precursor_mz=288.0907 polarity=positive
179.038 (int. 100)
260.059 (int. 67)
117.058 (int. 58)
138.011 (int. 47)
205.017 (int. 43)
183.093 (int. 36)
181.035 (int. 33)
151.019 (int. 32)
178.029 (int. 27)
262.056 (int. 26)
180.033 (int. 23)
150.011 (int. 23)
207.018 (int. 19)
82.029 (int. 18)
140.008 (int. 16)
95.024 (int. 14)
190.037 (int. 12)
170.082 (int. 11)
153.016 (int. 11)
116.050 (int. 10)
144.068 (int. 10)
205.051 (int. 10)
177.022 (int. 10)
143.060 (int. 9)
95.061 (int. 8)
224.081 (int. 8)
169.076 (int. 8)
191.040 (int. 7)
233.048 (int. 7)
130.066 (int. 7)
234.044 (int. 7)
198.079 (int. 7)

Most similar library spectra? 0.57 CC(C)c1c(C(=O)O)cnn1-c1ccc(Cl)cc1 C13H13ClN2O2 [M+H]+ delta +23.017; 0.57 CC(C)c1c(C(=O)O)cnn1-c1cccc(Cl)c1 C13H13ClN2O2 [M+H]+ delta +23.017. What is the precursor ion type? [M+H]+. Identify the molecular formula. C15H14ClN3O. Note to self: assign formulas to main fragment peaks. 260.059 C13H11ClN3O+; 205.017 C10H6ClN2O+; 179.038 C9H8ClN2+; 95.024 C4H3N2O+; 82.029 C4H4NO+. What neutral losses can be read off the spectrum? C2H4 (ethylene) to 260.059. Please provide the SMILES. c1(C(=O)N2CC3(CC3)C2)cncn1-c1ccccc1Cl. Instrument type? Bruker timsTOF Pro 2. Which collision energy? 40 eV. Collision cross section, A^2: 164.4.
